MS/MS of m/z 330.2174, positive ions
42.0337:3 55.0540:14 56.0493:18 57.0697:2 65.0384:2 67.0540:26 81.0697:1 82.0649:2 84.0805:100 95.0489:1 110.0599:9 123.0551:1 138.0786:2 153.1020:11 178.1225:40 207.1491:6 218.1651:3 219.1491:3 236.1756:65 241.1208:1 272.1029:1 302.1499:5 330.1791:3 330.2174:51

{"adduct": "[M+H]+", "candidate_formulas": "C19H27N3O2 (-0.6 ppm), C10H29FN7O2P (-1.0 ppm), C16H31ClF3N (+1.2 ppm), C11H29ClFN7O (-1.5 ppm); 11 CHNOPSFCl formulas within 5 ppm", "formula": "C19H27N3O2", "smiles": "C(=O)(C1CC=CC1)N1CCC(COc2ccc(C(C)(C)C)nn2)C1", "instrument": "Orbitrap ID-X, MSn scans merged into one pseudo-MS2", "collision_energy": "stepped or merged NCE 20/30/40/60"}
